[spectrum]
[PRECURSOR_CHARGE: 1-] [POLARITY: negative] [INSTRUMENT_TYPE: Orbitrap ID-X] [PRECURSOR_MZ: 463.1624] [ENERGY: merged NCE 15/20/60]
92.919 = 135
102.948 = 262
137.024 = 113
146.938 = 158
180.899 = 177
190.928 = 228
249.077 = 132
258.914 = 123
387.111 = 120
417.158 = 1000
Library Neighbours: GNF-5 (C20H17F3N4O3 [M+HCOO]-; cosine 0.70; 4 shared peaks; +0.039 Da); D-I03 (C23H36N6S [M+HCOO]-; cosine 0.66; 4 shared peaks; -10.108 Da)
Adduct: [M+HCOO]-
Formula: C23H22N4O4
Precursor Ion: C24H23N4O6-
Neutral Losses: CH2O2 (formic acid from the adduct) to 417.158
Smiles: COc1cc(C(=O)Nc2ccc(-c3cn4ccc(C)nc4n3)cc2)cc(OC)c1OC
